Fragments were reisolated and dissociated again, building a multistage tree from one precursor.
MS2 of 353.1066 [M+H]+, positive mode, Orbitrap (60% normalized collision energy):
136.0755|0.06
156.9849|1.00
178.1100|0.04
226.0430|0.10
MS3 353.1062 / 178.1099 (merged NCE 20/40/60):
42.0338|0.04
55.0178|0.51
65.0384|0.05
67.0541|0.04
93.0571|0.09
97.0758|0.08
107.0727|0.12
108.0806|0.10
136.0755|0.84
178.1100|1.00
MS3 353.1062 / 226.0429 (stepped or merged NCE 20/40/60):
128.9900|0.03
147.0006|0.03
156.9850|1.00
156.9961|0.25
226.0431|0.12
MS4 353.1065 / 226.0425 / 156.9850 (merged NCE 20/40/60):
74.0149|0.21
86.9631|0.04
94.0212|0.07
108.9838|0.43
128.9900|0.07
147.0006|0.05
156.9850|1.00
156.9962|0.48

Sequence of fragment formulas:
C17H19ClFN2O3+, minus C7H5ClFO2 gives C10H14N2O+
C17H19ClFN2O3+, minus C6H9NO2 gives C11H10ClFNO+, minus C4H7N gives C7H3ClFO+
- Empirical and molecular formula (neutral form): C17H18ClFN2O3
- Any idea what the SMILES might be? o1cccc1C(O)CN1CCN(C(=O)c2c(F)cccc2Cl)CC1
